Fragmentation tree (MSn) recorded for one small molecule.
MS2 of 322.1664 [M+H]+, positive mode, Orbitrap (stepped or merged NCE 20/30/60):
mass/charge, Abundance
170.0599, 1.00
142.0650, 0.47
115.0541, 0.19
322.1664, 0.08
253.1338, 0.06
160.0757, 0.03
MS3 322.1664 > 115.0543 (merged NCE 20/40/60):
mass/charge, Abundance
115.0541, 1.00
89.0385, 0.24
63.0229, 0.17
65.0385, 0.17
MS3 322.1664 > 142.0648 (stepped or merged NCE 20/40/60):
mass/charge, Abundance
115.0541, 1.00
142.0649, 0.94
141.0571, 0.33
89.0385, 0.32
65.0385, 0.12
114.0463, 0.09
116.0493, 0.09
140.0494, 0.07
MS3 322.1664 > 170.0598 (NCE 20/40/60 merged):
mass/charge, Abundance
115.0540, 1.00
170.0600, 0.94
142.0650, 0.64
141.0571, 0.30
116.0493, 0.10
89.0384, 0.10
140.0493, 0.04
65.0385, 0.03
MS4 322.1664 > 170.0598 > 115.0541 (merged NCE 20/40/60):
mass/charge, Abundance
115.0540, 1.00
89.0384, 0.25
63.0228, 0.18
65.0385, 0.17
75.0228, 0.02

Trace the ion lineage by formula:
C18H20N5O+ -(C8H12N4O)-> C10H8N+
C18H20N5O+ -(C7H12N4)-> C11H8NO+ -(C2HNO)-> C9H7+
{"formula": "C18H19N5O", "smiles": "O=C(c1ccc(-n2cccc2)cc1)N1CCCC1Cn1nccn1"}
